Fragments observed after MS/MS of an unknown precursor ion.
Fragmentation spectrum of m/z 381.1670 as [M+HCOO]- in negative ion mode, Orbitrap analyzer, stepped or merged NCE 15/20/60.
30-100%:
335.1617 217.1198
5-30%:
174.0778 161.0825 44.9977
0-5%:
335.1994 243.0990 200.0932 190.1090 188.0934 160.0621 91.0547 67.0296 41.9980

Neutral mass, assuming [M+HCOO]-: 381.1670 - 44.9982 = 336.1688 Da.
Candidates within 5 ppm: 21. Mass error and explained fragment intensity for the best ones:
C18H28N2S2 -1.8 ppm, 65%
C14H25FN2O6 -2.6 ppm, 65%
C18H20N6O -3.2 ppm, 99%
C20H23F3O -3.9 ppm, 86%
The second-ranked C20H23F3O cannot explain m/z 161.0825, whereas C18H20N6O assigns it as C8H9N4-.
Highest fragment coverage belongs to C18H20N6O, which deviates by -3.2 ppm and has RDBE 12.
Product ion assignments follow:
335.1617 C18H19N6O-, loss of formic acid from the adduct (CH2O2)
217.1198 C10H13N6-, loss of C9H8O3
174.0778 C8H8N5-, loss of C11H13NO3
161.0825 C8H9N4-, loss of C11H12N2O3
41.9980 CNO-, loss of C18H21N5O2; cyanate
The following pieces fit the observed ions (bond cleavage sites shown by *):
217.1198 *NCCNc1cc(-n2cccn2)nc(C)n1
174.0778 *Nc1cc(-n2cccn2)nc(C)n1
161.0825 *c1cc(-n2cccn2)nc(C)n1
The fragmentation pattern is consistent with Cc1nc(NCCNC(=O)Cc2ccccc2)cc(-n2cccn2)n1, formula C18H20N6O.
